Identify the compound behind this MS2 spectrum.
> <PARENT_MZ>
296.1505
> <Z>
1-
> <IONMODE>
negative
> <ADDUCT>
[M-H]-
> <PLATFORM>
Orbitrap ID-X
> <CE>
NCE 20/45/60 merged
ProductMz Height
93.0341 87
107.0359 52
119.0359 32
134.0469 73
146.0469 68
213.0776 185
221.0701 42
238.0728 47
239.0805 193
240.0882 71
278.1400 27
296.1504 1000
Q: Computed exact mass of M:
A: 297.1590
Q: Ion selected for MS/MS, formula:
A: C16H18N5O-
Q: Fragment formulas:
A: 239.0805 C12H9N5O-; 134.0469 C5H4N5-; 93.0341 C6H5O-
Q: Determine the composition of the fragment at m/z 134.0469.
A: C5H4N5-
Q: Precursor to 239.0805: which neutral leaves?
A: C4H9
Q: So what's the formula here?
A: C16H19N5O
Q: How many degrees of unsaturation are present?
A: 10
Q: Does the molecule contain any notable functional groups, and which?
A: phenol; aniline nitrogen; benzene ring; pyrazole; pyrimidine
Q: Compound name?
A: 2OH-BNPP1
Q: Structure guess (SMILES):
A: CC(C)(C)n1nc(Cc2ccccc2O)c2c(N)ncnc21
